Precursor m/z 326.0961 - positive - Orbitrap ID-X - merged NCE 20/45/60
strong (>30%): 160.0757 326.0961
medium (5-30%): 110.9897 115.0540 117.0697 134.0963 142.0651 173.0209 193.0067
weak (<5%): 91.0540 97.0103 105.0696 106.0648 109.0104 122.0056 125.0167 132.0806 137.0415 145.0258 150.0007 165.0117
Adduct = [M+H]+
Precursor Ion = C17H16N3O2S+
Diagnostic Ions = 91.0540 = benzyl/tropylium
Formula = C17H15N3O2S
Groups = amide, benzene ring, thiophene
Smiles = O=C(Cc1nnc(-c2ccsc2)o1)N1CCc2ccccc2C1
Name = 1-(1,2,3,4-TETRAHYDROISOQUINOLIN-2-YL)-2-[5-(THIOPHEN-3-YL)-1,3,4-OXADIAZOL-2-YL]ETHAN-1-ONE
